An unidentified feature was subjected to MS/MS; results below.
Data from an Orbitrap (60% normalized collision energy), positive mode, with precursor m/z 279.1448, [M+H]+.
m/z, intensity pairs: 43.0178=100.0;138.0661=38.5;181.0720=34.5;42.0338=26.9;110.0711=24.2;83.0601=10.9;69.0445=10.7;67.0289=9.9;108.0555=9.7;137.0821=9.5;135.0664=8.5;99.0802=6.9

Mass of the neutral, [M+H]+ basis: 279.1448 - 1.0073 = 278.1375 Da
Got 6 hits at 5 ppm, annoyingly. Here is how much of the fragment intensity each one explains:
C13H26O2S2 +0.4 ppm, 49%
C11H20F2N4S -0.5 ppm, 47%
C13H18N4O3 -1.3 ppm, 100%
C8H19ClN8O +1.8 ppm, 77%
C12H22O7 +3.5 ppm, 37%
Fragments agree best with C13H18N4O3, which has 7 rings plus double bonds and a -1.3 ppm error.
Can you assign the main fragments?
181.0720 C7H9N4O2+, loss of C6H10O
137.0821 C6H9N4+, loss of C7H10O3
135.0664 C6H7N4+, loss of C7H12O3
99.0802 C6H11O+, loss of C7H8N4O2
43.0178 C2H3O+, loss of C11H16N4O2
Bond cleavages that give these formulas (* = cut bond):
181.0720 *n1c(=O)c2c(ncn2C)n(C)c1=O
99.0802 *CCCCC(C)=O
Record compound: pentoxifylline [C13H18N4O3] CC(=O)CCCCn1c(=O)c2c(ncn2C)n(C)c1=O
Molecule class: Purines and purine derivatives
